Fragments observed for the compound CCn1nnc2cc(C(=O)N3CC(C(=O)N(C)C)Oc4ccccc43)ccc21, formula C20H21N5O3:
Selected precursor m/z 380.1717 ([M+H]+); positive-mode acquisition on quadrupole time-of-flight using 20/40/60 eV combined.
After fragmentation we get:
90.035 [12] = C6H4N+
91.056 [3] = C7H7+
117.058 [4] = C8H7N+
118.030 [65] = C7H4NO+
174.067 [100] = C9H8N3O+
380.174 [9] = C20H22N5O3+
CCS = 189.5
